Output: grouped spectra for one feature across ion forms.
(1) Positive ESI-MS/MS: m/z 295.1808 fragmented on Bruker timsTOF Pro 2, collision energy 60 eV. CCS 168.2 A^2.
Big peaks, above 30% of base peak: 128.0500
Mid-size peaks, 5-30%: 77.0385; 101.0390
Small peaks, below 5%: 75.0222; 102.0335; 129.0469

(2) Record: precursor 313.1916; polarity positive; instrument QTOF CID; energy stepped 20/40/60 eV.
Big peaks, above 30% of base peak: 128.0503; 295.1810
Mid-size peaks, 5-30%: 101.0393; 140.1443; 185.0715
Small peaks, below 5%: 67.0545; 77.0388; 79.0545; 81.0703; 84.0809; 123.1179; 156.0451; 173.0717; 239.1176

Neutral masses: 312.1841 from 295.1808 as [M+H-H2O]+, 312.1843 from 313.1916 as [M+H]+.
FORMULA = C19H24N2O2
FRAGMENTS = from the [M+H-H2O]+ precursor, 128.0500 C9H6N+, 77.0385 C6H5+
SMILES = CC(C)CC1(CO)CCCN1C(=O)c1nccc2ccccc12
